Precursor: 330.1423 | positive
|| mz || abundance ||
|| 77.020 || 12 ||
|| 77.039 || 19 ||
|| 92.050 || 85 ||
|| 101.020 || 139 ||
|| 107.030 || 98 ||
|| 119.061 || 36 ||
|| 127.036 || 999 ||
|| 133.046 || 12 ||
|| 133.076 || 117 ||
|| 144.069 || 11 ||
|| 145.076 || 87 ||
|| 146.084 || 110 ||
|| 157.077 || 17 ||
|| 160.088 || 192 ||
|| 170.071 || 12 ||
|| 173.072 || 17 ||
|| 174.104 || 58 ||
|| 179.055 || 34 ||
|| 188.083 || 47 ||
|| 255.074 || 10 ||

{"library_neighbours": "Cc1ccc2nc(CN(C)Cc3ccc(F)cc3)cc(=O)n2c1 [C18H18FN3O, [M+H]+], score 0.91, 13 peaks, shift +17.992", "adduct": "[M+H]+", "formula": "C18H17F2N3O", "fragments": "188.083 C10H10N3O+; 145.076 C9H9N2+; 133.076 C8H9N2+; 127.036 C7H5F2+; 119.061 C7H7N2+", "smiles": "Cc1ccc2nc(CN(C)Cc3ccc(F)c(F)c3)cc(=O)n2c1", "instrument": "Bruker timsTOF Pro 2", "collision_energy": "60 eV", "ccs": "171.4"}
